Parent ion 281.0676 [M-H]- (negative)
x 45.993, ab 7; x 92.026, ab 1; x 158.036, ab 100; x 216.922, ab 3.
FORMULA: C14H10N4O3
FRAGMENTS: 158.036 C8H4N3O-; 45.993 NO2-
CLASS: Organoheterocyclic compounds / Benzimidazoles
SMILES: c1c(C(=O)Nc2nc3ccccc3[nH]2)cccc1[N+](=O)[O-]
INSTRUMENT: Orbitrap ID-X
COLLISION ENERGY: NCE 60%
